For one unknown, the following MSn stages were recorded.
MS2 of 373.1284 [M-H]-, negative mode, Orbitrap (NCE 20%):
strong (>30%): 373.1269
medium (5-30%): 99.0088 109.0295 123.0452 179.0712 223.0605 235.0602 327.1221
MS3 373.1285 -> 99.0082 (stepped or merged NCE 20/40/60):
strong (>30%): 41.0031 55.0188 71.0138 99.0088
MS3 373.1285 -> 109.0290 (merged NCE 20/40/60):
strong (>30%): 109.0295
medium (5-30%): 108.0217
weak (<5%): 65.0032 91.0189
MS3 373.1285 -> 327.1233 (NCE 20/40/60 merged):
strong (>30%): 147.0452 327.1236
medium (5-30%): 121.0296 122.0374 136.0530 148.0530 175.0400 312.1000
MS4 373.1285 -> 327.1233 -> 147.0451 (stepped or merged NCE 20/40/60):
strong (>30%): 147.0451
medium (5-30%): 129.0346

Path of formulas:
C20H21O7- -(C16H18O4)-> C4H3O3-
C20H21O7- -(C14H16O5)-> C6H5O2-
C20H21O7- -(CH2O2)-> C19H19O5- -(C10H12O3)-> C9H7O2-
Deduce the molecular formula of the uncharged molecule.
C20H22O7
What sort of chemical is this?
Tetrahydrofuran lignans
SMILES:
COc1cc(CC2COC(=O)C2(O)Cc2ccc(O)c(OC)c2)ccc1O
